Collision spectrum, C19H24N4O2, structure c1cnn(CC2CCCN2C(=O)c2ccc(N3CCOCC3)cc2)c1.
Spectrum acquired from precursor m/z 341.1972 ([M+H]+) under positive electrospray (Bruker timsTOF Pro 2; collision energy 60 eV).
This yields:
strong (>30%): 190.0870 [C11H12NO2+]
medium (5-30%): 79.0544 [C6H7+] 91.0545 106.0657 [C7H8N+] 117.0585 [C8H7N+] 118.0658 [C8H8N+] 132.0813 [C9H10N+] 162.0921 [C10H12NO+]
